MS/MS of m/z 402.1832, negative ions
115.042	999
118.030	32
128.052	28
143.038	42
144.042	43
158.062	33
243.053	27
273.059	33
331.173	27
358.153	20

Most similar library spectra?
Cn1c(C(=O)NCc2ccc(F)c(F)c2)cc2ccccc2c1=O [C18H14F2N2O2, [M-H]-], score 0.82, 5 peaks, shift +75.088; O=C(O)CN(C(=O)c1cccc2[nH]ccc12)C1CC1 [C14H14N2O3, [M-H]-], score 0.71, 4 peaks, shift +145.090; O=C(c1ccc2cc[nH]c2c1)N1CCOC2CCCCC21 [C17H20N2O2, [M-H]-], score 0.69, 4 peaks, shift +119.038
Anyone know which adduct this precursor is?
[M-H]-
Possible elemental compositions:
C24H25N3O3 (+2.2 ppm), C16H30ClN7OS (-4.0 ppm), C19H25F4N3O2 (+5.4 ppm), C17H22FN9O2 (+6.0 ppm), C16H32F2NO6P (-7.6 ppm); 95 CHNOPSFCl formulas within 10 ppm
Proposed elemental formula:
C24H25N3O3
Functional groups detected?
amide, methoxy, benzene ring, pyridine
2D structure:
COc1nc(C(=O)Nc2ccc(C(=O)N3CCCCCC3)cc2)cc2ccccc12
MS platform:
Bruker timsTOF Pro 2
Energy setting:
60 eV
CCS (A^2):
215.2
